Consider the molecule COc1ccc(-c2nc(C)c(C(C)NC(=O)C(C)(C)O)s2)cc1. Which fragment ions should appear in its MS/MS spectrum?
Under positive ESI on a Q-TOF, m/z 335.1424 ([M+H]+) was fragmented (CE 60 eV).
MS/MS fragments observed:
{134.060, 26} {151.022, 28} {163.046, 100} {189.061, 19} {191.041, 49} {206.064, 35} {217.056, 16} {218.063, 18} {232.080, 58} {244.066, 12}
CCS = 184.7
